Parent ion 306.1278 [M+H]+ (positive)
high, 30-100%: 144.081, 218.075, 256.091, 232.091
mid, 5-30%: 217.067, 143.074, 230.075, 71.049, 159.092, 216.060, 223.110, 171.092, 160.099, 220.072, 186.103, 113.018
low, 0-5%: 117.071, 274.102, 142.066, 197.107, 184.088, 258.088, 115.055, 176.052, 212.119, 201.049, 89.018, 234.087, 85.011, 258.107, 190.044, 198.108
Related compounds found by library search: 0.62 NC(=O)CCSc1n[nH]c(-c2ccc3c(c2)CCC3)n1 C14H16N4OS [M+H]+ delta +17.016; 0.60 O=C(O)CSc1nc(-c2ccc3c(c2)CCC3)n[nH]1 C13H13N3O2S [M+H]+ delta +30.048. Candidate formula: C15H19N3O2S. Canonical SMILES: COCC(O)CSc1n[nH]c(-c2ccc3c(c2)CCC3)n1. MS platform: Bruker timsTOF Pro 2. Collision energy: 40 eV. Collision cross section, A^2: 174.6.
